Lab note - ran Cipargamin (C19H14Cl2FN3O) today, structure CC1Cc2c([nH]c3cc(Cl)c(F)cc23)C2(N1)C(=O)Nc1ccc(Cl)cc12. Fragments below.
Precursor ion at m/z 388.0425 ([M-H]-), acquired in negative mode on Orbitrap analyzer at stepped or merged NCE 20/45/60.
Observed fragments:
{41.9981, 4} "CNO-"
{329.0040, 5} "C17H8Cl2FN2-"
{331.9909, 24}
{344.0147, 4} "C17H9Cl2FN3-"
{344.9980, 10} "C17H8Cl2FN2O-"
{345.0363, 4} "C18H12Cl2FN2-"
{360.0459, 6} "C18H13Cl2FN3-"
{388.0406, 100} "C19H13Cl2FN3O-"
